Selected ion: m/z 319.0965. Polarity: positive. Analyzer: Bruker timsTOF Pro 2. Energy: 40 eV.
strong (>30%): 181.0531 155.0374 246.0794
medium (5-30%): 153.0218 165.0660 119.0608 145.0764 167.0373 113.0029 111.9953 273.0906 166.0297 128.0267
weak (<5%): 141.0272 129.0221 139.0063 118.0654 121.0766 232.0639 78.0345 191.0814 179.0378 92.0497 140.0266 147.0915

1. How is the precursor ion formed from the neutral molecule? [M+H]+
2. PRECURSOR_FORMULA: C15H16ClN4O2+
3. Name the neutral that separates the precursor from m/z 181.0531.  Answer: C6H6N2O2
4. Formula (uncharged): C15H15ClN4O2
5. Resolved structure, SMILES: O=C(O)c1cccc(N2CCN(c3ncccc3Cl)CC2)n1
